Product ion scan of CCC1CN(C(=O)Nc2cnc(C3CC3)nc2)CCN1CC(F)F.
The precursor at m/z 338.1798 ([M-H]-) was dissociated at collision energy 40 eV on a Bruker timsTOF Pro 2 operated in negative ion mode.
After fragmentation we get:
mz[82.0667]=7 [C5H8N-]
mz[92.0154]=13
mz[119.0107]=5 [C5HN3O-]
mz[119.0245]=2 [C6H3N2O-]
mz[134.0364]=3 [C6H4N3O-]
mz[134.0727]=81 [C7H8N3-]
mz[137.1075]=11 [C8H13N2-]
mz[160.0518]=100 [C8H6N3O-]
mz[170.0035]=3
mz[183.0123]=3
mz[338.1782]=89 [C16H22F2N5O-]
Collision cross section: 196.6
